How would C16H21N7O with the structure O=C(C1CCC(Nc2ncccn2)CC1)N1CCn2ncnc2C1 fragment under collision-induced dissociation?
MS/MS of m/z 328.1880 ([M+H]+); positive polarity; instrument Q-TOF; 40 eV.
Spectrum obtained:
79.030 / 6 = C4H3N2+; 81.070 / 12 = C6H9+; 83.024 / 3; 83.086 / 4 = C6H11+; 96.057 / 39 = C4H6N3+; 108.057 / 13 = C5H6N3+; 109.065 / 5 = C7H9O+; 110.036 / 31; 123.067 / 7 = C5H7N4+; 125.083 / 27 = C5H9N4+; 151.062 / 100 = C6H7N4O+; 162.102 / 3 = C9H12N3+; 179.091 / 3; 204.116 / 5; 205.146 / 4 = C11H17N4+; 233.141 / 95 = C12H17N4O+
Ion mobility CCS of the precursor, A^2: 182.5
